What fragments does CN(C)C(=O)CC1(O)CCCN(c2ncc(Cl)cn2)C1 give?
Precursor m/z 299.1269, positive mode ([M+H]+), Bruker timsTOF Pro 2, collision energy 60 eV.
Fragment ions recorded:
72.0451(0.194); 77.0394(0.617); 79.0548(0.275); 85.9799(0.123)
94.0657(0.101); 103.0064(0.158); 107.0486(0.105); 112.9906(0.652)
115.0064(0.260); 130.0171(0.741); 140.0018(0.185); 142.0170(0.845)
166.0171(0.119); 167.0282(0.127); 168.0330(0.133); 180.0328(0.284)
192.0327(0.594); 193.0397(0.344); 208.0641(1.000)
